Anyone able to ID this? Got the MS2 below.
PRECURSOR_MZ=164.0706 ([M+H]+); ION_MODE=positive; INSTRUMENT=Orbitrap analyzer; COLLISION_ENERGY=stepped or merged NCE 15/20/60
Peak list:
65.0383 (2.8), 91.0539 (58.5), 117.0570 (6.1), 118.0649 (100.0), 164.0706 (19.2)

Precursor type [M+H]+; M(neutral) = 164.0706 - 1.0073 = 163.0633 Da.
Of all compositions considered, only C9H9NO2 agrees within 5 ppm (error 0.0 ppm, RDBE 6).
Fragment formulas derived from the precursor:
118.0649 C8H8N+, loss of formic acid (or H2O + CO) (CH2O2)
117.0570 C8H7N+, loss of CH3O2
91.0539 C7H7+, loss of C2H3NO2; benzyl/tropylium
Fragment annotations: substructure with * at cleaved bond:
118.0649 *C1CNc2ccccc21
117.0570 *C1CNc2ccccc21
We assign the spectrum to Indoline-3-carboxylic acid, formula C9H9NO2, SMILES O=C(O)C1CNc2ccccc21.
